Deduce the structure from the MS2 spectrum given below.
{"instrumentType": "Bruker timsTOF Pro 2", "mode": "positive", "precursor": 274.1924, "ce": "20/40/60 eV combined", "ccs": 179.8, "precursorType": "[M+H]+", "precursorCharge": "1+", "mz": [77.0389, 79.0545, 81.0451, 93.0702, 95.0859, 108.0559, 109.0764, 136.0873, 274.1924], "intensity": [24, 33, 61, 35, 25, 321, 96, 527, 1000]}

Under [M+H]+, neutral M equals 274.1924 - 1.0073 = 273.1851 Da.
Mass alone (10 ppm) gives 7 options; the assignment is C16H23N3O, error +3.7 ppm, RDBE 7.
Product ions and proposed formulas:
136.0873 C7H10N3+, loss of C9H14O
108.0559 C5H6N3+, loss of C11H18O
93.0702 C7H9+, loss of C9H15N3O
81.0451 C4H5N2+, loss of C12H19NO
79.0545 C6H7+, loss of C10H17N3O
The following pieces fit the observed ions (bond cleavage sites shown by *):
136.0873 *Nc1cnc(C2CC2)nc1
81.0451 *c1cnc(*)nc1
ID: O=C(CCCC1CCCC1)Nc1cnc(C2CC2)nc1  FORMULA: C16H23N3O
